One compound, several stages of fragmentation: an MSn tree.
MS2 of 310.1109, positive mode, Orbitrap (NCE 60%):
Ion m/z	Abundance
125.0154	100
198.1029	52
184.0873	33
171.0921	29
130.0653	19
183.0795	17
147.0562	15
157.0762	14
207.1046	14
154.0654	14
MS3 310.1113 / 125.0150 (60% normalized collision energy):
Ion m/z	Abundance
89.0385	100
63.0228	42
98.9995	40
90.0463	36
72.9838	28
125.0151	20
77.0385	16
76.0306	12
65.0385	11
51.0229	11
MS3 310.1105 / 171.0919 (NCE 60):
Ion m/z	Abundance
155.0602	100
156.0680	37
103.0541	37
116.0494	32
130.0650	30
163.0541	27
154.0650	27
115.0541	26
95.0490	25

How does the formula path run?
C18H17ClN3+, minus C11H11N3 gives C7H6Cl+
C18H17ClN3+, minus C7H6ClN gives C11H11N2+
Which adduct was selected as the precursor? [M+H]+. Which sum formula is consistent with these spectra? C18H16ClN3. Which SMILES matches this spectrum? Cc1cc2n(n1)C(c1ccc(Cl)cc1)Nc1c(C)cccc1-2.
